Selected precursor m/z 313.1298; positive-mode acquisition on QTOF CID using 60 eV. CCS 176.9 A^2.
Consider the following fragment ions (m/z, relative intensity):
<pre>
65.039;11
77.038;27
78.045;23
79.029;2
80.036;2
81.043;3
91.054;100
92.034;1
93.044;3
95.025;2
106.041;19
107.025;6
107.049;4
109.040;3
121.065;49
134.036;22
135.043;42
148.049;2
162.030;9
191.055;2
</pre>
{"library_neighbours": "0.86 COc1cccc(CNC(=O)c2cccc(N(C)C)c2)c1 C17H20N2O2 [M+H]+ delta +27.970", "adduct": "[M+H]+", "neutral_mass": "312.1222", "formula": "C16H16N4O3", "diagnostic_ions": "91.054 = benzyl/tropylium; 77.038 = phenyl", "smiles": "COc1cccc(CN(C)C(=O)c2cnc3[nH]c(=O)[nH]c3c2)c1"}
